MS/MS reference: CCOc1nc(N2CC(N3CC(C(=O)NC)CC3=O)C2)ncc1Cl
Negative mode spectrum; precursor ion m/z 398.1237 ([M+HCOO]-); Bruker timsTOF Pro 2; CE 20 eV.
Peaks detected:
112.040 : 100; 352.120 : 18; 324.086 : 7; 398.126 : 3
